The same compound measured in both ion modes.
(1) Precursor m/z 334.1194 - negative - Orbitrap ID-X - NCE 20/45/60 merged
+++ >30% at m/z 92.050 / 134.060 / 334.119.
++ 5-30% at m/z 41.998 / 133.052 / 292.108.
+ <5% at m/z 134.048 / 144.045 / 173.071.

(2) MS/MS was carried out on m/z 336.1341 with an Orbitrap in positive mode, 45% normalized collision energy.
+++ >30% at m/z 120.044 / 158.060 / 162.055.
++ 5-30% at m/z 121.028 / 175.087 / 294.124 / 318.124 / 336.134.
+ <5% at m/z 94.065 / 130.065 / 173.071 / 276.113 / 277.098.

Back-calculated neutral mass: 335.1267 from 334.1194 as [M-H]-; 335.1268 from 336.1341 as [M+H]+.
What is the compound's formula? C19H17N3O3. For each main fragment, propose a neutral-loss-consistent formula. from the [M-H]- precursor, 292.108 C17H14N3O2-, 134.060 C8H8NO-, 133.052 C8H7NO-, 92.050 C6H6N-, 41.998 CNO-. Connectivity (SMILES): CC(=O)Nc1ccc(C(=O)NCc2cncc(-c3ccco3)c2)cc1.
